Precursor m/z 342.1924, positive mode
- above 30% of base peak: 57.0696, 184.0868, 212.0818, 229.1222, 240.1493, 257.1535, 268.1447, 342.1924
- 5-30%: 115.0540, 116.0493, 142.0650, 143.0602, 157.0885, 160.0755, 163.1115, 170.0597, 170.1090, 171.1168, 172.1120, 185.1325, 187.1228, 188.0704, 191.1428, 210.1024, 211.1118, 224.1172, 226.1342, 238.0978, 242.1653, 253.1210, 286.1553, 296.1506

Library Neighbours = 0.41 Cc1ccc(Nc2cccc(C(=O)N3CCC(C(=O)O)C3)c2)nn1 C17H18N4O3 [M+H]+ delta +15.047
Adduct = [M+H]+
Candidate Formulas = C18H23N5O2 (-0.2 ppm), C14H28FNO7 (+0.4 ppm), C15H32FNO2S2 (-2.1 ppm), C13H24ClN9 (+2.4 ppm), C15H29F2NO3S (+4.4 ppm); 16 CHNOPSFCl formulas within 5 ppm
Formula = C18H23N5O2
Precursor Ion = C18H24N5O2+
Diagnostic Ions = 57.0696 = butyl cation
Groups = ester, benzene ring
Smiles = n1nnc2n1C(c1ccc(C(C)(C)C)cc1)C(C(=O)OCC)=C(C)N2
Instrument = Orbitrap ID-X
Collision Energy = stepped or merged NCE 20/30/60
